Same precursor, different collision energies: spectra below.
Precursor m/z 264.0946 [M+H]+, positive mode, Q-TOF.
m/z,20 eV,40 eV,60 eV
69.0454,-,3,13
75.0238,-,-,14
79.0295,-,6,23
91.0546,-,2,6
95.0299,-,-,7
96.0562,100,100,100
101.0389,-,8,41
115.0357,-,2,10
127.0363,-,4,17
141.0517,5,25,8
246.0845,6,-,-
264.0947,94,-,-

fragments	141.0517 C8H7F2+; 127.0363 C7H5F2+; 101.0389 C8H5+; 79.0295 C4H3N2+
formula	C13H11F2N3O
smiles	c1(F)c(F)cccc1CCC(=O)Nc1cnccn1
name	3-(2,3-difluorophenyl)-N-(pyrazin-2-yl)propanamide
